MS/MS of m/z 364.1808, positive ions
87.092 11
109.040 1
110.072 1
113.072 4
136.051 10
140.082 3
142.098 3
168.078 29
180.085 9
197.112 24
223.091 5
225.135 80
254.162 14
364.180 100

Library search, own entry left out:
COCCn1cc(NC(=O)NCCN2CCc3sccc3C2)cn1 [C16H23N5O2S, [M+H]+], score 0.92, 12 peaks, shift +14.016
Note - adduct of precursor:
[M+H]+
Formula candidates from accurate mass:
C17H25N5O2S (+1.7 ppm), C14H23F6N3O (-2.8 ppm), C16H27ClFN3O3 (+2.8 ppm), C12H25F4N5OS (+5.3 ppm); 55 CHNOPSFCl formulas within 10 ppm
Give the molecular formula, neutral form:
C17H25N5O2S
Determine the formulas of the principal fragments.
254.162 C11H20N5O2+; 225.135 C10H17N4O2+; 223.091 C11H15N2OS+; 197.112 C10H17N2S+; 180.085 C10H14NS+; 168.078 C7H10N3O2+; 136.051 C6H6N3O+; 87.092 C4H11N2+
Output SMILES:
CC(CNC(=O)Nc1cnn(CCOC)c1)N1CCc2sccc2C1
MS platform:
Bruker timsTOF Pro 2
Energy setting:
stepped 20/40/60 eV
CCS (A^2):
193.5
